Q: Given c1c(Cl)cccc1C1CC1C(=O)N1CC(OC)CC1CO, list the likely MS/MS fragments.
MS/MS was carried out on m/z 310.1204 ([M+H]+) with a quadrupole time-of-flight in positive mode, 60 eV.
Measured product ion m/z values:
#,Mass,RelativeIntensity,assignment
1,144.0576,1.000,
2,115.0549,0.866,C9H7+
3,116.0624,0.665,C9H8+
4,126.0473,0.141,C10H6+
5,161.0165,0.085,C10H6Cl+
6,125.0153,0.058,C7H6Cl+
7,82.0661,0.058,C5H8N+
8,89.0395,0.044,C7H5+
Collision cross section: 174.4
